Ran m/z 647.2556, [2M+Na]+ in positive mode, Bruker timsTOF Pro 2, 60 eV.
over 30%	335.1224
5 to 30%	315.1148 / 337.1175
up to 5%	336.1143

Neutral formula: C12H22F2N2O3S
